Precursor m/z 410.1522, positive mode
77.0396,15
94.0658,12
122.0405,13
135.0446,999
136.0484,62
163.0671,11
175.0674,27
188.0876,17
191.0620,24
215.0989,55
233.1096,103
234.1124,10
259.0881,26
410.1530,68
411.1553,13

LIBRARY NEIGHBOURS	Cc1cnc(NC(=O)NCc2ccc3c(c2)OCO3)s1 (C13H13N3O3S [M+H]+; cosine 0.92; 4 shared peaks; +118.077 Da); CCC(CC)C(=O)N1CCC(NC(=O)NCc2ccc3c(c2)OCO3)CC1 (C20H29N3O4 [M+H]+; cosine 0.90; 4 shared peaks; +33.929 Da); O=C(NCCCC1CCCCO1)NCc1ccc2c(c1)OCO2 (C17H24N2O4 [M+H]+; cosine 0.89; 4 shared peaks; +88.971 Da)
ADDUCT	[M+H]+
CANDIDATE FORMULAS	C15H25F5NO4P (+1.9 ppm), C22H20FN3O4 (+2.8 ppm), C12H18F3N9O4 (+3.8 ppm), C14H24FN5O6S (+4.4 ppm); 157 CHNOPSFCl formulas within 10 ppm
FORMULA	C22H20FN3O4
SMILES	O=C(NCc1ccc2c(c1)OCO2)C1CCOC1c1cnn(-c2ccccc2F)c1
NAME	(2S,3S)-N-[(1,3-dioxaindan-5-yl)methyl]-2-[1-(2-fluorophenyl)-1H-pyrazol-4-yl]oxolane-3-carboxamide
INSTRUMENT	Bruker timsTOF Pro 2
COLLISION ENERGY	40 eV
CCS	198.9
